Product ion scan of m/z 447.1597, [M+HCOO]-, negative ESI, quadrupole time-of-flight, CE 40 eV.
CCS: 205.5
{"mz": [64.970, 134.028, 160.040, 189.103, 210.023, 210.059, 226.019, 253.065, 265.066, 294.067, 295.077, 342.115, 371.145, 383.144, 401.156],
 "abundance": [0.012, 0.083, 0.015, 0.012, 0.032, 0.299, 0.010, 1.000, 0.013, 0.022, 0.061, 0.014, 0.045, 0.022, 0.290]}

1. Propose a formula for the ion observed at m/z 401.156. C21H25N2O4S-
2. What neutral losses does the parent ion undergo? CH2O2 (formic acid from the adduct) to 401.156
3. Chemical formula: C21H26N2O4S
4. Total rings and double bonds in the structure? 10
5. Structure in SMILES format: Cc1ccccc1CC(CO)NC(=O)c1cccc(S(=O)(=O)NCC2CC2)c1
